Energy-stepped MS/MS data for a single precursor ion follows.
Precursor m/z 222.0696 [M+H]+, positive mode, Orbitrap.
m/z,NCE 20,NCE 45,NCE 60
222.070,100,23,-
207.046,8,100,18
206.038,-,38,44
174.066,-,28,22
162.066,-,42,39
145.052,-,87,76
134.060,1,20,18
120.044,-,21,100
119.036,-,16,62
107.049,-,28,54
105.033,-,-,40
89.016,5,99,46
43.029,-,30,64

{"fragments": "207.046 C9H9N3OS+; 206.038 C9H8N3OS+; 174.066 C9H8N3O+; 162.066 C8H8N3O+; 107.049 C7H7O+; 105.033 C7H5O+", "formula": "C10H11N3OS", "smiles": "COc1ccccc1-c1nc(SC)n[nH]1"}
